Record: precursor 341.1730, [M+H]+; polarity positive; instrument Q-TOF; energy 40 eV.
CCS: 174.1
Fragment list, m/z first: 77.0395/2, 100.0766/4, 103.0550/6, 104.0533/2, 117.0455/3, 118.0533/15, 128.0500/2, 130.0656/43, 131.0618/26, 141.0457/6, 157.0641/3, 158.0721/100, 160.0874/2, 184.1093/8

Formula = C17H20N6O2
Smiles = CC1CN(Cc2c[nH]nc2-c2cccnc2)CC(c2nc(C)no2)O1
Name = (2R,6R)-2-methyl-6-(3-methyl-1,2,4-oxadiazol-5-yl)-4-{[3-(pyridin-3-yl)-1H-pyrazol-4-yl]methyl}morpholine
